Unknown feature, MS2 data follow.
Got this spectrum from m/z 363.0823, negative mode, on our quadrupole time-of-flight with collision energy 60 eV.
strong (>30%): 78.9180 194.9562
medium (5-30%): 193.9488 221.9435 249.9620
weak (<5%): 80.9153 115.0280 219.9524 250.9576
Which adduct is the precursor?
[M-H]-
Molecule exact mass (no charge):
364.0899
What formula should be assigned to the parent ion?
C16H20BrN4O-
Fragment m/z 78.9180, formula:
Br-
Name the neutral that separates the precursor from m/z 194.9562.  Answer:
C9H16N2O
Q: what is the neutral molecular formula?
C16H21BrN4O
What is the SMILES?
CC1CCCN(CCNC(=O)c2c[nH]c3ncc(Br)cc23)C1
